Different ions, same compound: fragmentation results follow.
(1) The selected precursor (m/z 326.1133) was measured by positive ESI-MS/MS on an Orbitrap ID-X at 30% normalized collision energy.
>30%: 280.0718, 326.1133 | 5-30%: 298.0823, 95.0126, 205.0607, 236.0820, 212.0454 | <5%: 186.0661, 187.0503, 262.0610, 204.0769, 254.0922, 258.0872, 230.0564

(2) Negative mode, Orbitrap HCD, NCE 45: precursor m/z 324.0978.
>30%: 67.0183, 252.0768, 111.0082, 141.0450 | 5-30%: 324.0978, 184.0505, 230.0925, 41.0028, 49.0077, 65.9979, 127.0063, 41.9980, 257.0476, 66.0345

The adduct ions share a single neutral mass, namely 325.1060 from 326.1133 as [M+H]+, 325.1051 from 324.0978 as [M-H]-.
What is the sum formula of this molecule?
C17H15N3O4
Major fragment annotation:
from the [M-H]- precursor, 252.0768 C14H10N3O2-; 230.0925 C12H12N3O2-; 184.0505 C10H6N3O-; 141.0450 C9H5N2-; 67.0183 C4H3O-
What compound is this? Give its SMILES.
CCOC(=O)c1cnn(-c2ccccc2)c1NC(=O)c1ccco1
